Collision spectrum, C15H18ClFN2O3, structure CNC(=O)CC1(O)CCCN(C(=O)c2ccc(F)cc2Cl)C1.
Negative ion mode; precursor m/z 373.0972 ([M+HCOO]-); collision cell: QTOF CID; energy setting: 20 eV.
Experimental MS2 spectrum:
abundant: [218.062; 254.038; 327.091]
Ion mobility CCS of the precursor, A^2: 190.0
